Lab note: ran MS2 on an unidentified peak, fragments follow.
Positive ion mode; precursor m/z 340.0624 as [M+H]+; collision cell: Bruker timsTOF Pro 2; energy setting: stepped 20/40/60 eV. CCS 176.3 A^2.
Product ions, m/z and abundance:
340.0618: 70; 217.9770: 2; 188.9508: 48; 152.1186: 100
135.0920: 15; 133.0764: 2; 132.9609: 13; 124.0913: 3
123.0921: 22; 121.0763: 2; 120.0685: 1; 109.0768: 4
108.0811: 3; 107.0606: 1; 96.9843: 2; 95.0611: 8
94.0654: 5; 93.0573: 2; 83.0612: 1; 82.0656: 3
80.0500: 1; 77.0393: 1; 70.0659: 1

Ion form [M+H]+; neutral M computed as 340.0624 - 1.0073 = 339.0551.
10 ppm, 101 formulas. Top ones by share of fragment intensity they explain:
C8H15Cl2N9S +0.9 ppm, 100%
C12H14N5O3PS -1.1 ppm, 99%
C15H15Cl2N3O2 +2.9 ppm, 99%
C14H15ClN3O3P +3.4 ppm, 99%
C15H15Cl2N3O2 and C8H15Cl2N9S tie on the fragments. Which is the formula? C15H15Cl2N3O2 (+2.9 ppm, RDBE 9).
Fragment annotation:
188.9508 C7H3Cl2O2+, loss of C8H13N3
152.1186 C8H14N3+, loss of C7H2Cl2O2
135.0920 C8H11N2+, loss of C7H5Cl2NO2
132.9609 C5H3Cl2+, loss of C10H13N3O2
123.0921 C7H11N2+, loss of C8H5Cl2NO2
Which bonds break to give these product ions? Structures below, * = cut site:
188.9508 *C(=O)c1c(O)cc(Cl)cc1Cl
152.1186 *N1CCC(c2cnn(C)c2)C1
135.0920 *CCC(C*)c1cnn(C)c1
It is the C15H15Cl2N3O2 compound drawn as Cn1cc(C2CCN(C(=O)c3c(O)cc(Cl)cc3Cl)C2)cn1.
